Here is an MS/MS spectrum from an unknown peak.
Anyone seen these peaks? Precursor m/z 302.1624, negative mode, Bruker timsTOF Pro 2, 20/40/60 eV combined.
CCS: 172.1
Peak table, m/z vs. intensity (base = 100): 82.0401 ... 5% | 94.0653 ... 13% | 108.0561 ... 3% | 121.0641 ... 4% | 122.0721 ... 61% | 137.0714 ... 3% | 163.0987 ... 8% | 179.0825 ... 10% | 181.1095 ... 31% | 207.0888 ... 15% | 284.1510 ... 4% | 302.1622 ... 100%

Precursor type [M-H]-; M(neutral) = 302.1624 + 1.0073 = 303.1697 Da.
Mass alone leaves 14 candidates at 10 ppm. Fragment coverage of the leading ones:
C15H21N5O2 +0.5 ppm, 100%
C15H29NOS2 +2.0 ppm, 95%
C10H22ClN9 +3.3 ppm, 97%
C13H26N3O3P -5.0 ppm, 100%
Fragment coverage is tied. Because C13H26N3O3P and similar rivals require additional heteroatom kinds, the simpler C15H21N5O2 is chosen (+0.5 ppm; RDBE 8).
Here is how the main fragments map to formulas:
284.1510 C15H18N5O-, loss of water (H2O)
207.0888 C9H11N4O2-, loss of C6H9N
181.1095 C8H13N4O-, loss of C7H7NO
179.0825 C9H11N2O2-, loss of C6H9N3
163.0987 C8H11N4-, loss of C7H9NO2
122.0721 C6H8N3-, loss of C9H12N2O2
94.0653 C6H8N-, loss of C9H12N4O2
82.0401 C3H4N3-, loss of C12H16N2O2
Fragment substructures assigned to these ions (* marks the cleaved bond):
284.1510 *C(CCC(*)c1n[nH]c(C)n1)CNC(=O)c1[nH]c(C)cc1C
207.0888 *C(=O)NCC1CCC(c2n[nH]c(C)n2)O1
181.1095 *NCC1CCC(c2n[nH]c(C)n2)O1
179.0825 *OC(*)CNC(=O)c1[nH]c(C)cc1C
Correct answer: Cc1cc(C)c(C(=O)NCC2CCC(c3n[nH]c(C)n3)O2)[nH]1 with formula C15H21N5O2
